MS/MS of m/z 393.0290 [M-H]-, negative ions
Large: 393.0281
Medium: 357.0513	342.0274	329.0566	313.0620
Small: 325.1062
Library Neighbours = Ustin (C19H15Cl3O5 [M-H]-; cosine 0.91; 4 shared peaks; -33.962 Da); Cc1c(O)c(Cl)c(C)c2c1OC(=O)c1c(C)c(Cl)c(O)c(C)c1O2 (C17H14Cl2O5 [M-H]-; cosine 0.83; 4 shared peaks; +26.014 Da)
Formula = C19H16Cl2O5
Fragments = 357.0513 C19H14ClO5-; 329.0566 C18H14ClO4-; 313.0620 C18H14ClO3-
Groups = lactone; phenol; benzene ring; aryl chloride
Smiles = CC=C(C)c1c(Cl)c(O)c(C)c2c1Oc1cc(O)c(Cl)c(C)c1C(=O)O2
Name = Ustin II
Instrument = Orbitrap ID-X
Collision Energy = NCE 20%
